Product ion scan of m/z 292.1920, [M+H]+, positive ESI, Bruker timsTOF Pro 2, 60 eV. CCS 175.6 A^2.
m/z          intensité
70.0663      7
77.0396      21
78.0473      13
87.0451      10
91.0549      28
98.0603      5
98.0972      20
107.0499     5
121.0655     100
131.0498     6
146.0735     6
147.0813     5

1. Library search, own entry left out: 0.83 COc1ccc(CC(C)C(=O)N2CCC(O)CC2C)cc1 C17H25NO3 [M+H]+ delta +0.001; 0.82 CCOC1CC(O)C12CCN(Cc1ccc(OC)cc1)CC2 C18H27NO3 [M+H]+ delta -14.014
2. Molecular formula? C17H25NO3
3. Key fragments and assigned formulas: 121.0655 C8H9O+, 98.0972 C6H12N+, 91.0549 C7H7+, 78.0473 C6H6+, 77.0396 C6H5+
4. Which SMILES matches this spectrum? COc1ccc(CC2CCN(CCCC(=O)O)CC2)cc1
